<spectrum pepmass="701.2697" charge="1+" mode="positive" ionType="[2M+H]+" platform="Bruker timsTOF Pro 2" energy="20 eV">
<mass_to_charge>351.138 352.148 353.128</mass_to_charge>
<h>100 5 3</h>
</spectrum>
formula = C17H22N2O4S
